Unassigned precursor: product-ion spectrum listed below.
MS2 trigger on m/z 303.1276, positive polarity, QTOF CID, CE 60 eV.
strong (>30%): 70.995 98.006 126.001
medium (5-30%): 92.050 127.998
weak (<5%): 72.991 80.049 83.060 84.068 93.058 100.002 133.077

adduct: [M+H]+
neutral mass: 302.1201
formula: C15H18N4OS
groups: amide, tertiary amine, pyridine, piperazine, thiazole
smiles: Cc1ncsc1C(=O)N1CCN(Cc2ccccn2)CC1
